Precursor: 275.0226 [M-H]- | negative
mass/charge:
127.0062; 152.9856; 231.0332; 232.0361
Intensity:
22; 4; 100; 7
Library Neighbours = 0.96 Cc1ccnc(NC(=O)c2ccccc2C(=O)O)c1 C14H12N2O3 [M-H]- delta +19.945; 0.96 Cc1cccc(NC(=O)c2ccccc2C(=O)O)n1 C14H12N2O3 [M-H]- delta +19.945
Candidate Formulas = C13H9ClN2O3 (-1.1 ppm), C8H9ClF4N2O2 (+3.7 ppm), C12H6F2N4S (+6.4 ppm), C11H8N4O3S (-6.6 ppm), C6H11F2N2O6P (-8.7 ppm); 47 CHNOPSFCl formulas within 10 ppm
Formula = C13H9ClN2O3
Smiles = O=C(O)c1ccccc1C(=O)Nc1ccc(Cl)cn1
Instrument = Bruker timsTOF Pro 2
Collision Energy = 20 eV
Ccs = 158.3
